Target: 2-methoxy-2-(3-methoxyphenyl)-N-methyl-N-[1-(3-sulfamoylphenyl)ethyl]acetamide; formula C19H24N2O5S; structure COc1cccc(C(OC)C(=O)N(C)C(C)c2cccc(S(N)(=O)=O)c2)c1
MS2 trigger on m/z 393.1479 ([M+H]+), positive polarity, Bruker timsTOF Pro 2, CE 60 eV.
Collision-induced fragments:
m/z 77.039 I 167 C6H5+
m/z 91.055 I 293 C7H7+
m/z 103.055 I 350 C8H7+
m/z 104.062 I 247 C8H8+
m/z 105.070 I 142 C8H9+
m/z 117.058 I 131
m/z 118.065 I 172
m/z 121.065 I 563 C8H9O+
m/z 132.081 I 800 C9H10N+
m/z 133.089 I 1000 C9H11N+
m/z 150.092 I 407 C9H12NO+
m/z 213.070 I 576
